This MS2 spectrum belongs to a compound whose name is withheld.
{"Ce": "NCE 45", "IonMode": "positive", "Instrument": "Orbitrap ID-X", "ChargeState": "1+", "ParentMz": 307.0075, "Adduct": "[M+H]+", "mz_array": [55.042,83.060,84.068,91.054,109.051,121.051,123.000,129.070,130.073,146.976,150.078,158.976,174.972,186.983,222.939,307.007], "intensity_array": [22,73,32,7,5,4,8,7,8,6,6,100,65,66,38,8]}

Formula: C11H12Cl2N2O2S
Smiles: CC1=NCCN1S(=O)(=O)c1cc(C)c(Cl)cc1Cl
